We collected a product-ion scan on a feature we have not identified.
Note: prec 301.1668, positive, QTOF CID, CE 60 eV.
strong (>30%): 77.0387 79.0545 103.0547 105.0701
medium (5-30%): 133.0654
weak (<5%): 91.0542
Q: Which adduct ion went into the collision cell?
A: [M+H]+
Q: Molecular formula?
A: C16H20N4O2
Q: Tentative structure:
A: c1(C2CCN(C(=O)c3ccc(C)cc3C)CC2)nnc(N)o1
